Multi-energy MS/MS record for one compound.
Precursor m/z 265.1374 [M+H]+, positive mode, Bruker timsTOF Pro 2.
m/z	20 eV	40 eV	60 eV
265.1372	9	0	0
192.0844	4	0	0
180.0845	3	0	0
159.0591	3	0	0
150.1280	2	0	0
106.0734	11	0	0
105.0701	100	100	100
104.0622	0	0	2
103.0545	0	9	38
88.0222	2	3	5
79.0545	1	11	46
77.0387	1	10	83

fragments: 105.0701 C8H9+, 103.0545 C8H7+, 79.0545 C6H7+, 77.0387 C6H5+
formula: C14H20N2OS
smiles: CCN(Cc1ccccc1C)C(=O)C1CSCN1
